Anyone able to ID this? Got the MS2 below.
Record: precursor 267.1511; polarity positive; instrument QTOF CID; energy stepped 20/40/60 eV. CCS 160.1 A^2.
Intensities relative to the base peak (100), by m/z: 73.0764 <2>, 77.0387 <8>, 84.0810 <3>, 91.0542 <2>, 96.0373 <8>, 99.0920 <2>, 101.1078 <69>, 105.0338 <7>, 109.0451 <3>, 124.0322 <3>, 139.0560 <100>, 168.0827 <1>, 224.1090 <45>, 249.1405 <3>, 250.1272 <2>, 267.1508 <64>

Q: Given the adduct [M+H]+, what is the neutral mass? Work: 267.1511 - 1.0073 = 266.1438 Da.
Formula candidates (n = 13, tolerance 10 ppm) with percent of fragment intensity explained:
C14H19FN2O2 +2.9 ppm, 99%
C9H20ClFN6 +6.1 ppm, 69%
C7H16F2N8O +8.7 ppm, 73%
The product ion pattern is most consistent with C14H19FN2O2 (mass error +2.9 ppm, RDBE 6).
Interpretation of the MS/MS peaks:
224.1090 C12H15FNO2+, loss of C2H5N
139.0560 C8H8FO+, loss of C6H12N2O
109.0451 C7H6F+, loss of C7H14N2O2; fluorobenzyl
105.0338 C7H5O+, loss of C7H15FN2O
101.1078 C5H13N2+, loss of C9H7FO2
96.0373 C6H5F+, loss of C8H15N2O2
77.0387 C6H5+, loss of C8H15FN2O2; phenyl
Proposed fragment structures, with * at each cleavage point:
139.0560 *Cc1ccc(OC)c(F)c1
109.0451 *Cc1ccc(*)c(F)c1
105.0338 *c1ccc(OC)c(*)c1
101.1078 *N1CCCNCC1
Confirmed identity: 1-(1,4-diazepan-1-yl)-2-(3-fluoro-4-methoxyphenyl)ethan-1-one, C14H19FN2O2, COc1ccc(CC(=O)N2CCCNCC2)cc1F
